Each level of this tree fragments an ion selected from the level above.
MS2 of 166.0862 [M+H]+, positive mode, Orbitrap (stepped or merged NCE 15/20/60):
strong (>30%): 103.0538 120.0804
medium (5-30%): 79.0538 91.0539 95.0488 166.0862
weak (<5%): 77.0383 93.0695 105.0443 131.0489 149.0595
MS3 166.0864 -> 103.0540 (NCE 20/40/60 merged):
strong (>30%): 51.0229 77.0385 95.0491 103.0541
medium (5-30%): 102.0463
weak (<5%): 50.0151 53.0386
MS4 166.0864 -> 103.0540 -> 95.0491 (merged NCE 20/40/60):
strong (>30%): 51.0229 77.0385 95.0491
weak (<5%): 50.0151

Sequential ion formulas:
C9H12NO2+ -(CH5NO2)-> C8H7+
Formula	C9H11NO2
Class	Carboxylic acids and derivatives / Amino acids, peptides, and analogues
Smiles	NC(Cc1ccccc1)C(=O)O
Name	L-phenylalanine
